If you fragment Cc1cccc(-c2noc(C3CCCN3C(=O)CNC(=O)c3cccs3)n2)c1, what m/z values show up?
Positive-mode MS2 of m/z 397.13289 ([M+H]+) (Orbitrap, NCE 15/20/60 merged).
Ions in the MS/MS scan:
mz = [70.06487, 110.98954, 133.07568, 140.01623, 168.01123, 230.12877, 397.13252];
relInt = [1000, 521, 25, 47, 125, 535, 33];
